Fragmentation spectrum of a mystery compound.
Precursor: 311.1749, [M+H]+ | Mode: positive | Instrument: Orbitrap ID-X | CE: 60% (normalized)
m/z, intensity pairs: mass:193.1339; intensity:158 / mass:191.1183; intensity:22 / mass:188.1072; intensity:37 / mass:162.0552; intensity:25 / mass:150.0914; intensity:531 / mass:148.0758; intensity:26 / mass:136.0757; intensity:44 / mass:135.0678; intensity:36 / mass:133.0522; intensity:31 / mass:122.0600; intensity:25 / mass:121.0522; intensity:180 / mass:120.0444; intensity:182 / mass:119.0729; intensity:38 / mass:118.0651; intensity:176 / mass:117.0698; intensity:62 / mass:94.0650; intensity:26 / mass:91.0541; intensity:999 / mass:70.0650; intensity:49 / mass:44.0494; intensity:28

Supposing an [M+H]+ ion, M works out to 311.1749 - 1.0073 = 310.1676 Da.
At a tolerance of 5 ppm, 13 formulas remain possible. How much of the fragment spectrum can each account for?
C14H23ClN6 +1.1 ppm, 61%
C19H22N2O2 -1.6 ppm, 100%
C10H24FN6O2P -2.0 ppm, 24%
C12H19FN8O +3.3 ppm, 99%
C12H22N8S -3.8 ppm, 52%
Result: C19H22N2O2 explains the most MS/MS signal at -1.6 ppm, RDBE 10.
Consistent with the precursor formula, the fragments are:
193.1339 C11H17N2O+, loss of C8H6O
150.0914 C9H12NO+, loss of C10H11NO
136.0757 C8H10NO+, loss of C11H13NO
121.0522 C7H7NO+, loss of C12H16NO
120.0444 C7H6NO+, loss of C12H17NO
118.0651 C8H8N+, loss of C11H15NO2
117.0698 C9H9+, loss of C10H14N2O2
91.0541 C7H7+, loss of C12H16N2O2; benzyl/tropylium
70.0650 C4H8N+, loss of C15H15NO2
Give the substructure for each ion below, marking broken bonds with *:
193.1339 *N1CCN(c2ccccc2OC)CC1
121.0522 *N(*)c1ccccc1OC
120.0444 *N(*)c1ccccc1OC
91.0541 *Cc1ccccc1
Compound: PTGR2-IN-1. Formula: C19H22N2O2. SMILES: COc1ccccc1N1CCN(C(=O)Cc2ccccc2)CC1.
